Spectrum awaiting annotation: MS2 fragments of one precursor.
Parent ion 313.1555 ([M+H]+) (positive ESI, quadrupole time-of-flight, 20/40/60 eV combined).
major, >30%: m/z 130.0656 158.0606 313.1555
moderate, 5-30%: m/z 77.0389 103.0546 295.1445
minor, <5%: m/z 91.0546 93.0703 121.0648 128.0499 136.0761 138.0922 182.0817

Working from [M+H]+: M = 313.1555 - 1.0073 = 312.1482 Da.
Neutral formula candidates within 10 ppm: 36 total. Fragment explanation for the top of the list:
C11H20N8OS +0.5 ppm, 95%
C18H20N2O3 +2.7 ppm, 99%
C12H21N6O2P +6.0 ppm, 99%
C11H17FN8O2 +7.6 ppm, 95%
C13H18F2N6O -8.9 ppm, 95%
Rather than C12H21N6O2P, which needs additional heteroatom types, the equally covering C18H20N2O3 is selected (+2.7 ppm, RDBE 10).
Fragment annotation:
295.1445 C18H19N2O2+, loss of water (H2O)
158.0606 C10H8NO+, loss of C8H13NO2
130.0656 C9H8N+, loss of C9H13NO3
103.0546 C8H7+, loss of C10H14N2O3
77.0389 C6H5+, loss of C12H16N2O3; phenyl
Assign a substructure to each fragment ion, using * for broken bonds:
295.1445 *C(=O)C1CC12CCN(C(=O)c1cccc3c1ccn3C)CC2
158.0606 *C(=O)c1cccc2c1ccn2C
130.0656 *c1cccc2c1ccn2C
Correct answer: Cn1ccc2c(C(=O)N3CCC4(CC3)CC4C(=O)O)cccc21 with formula C18H20N2O3
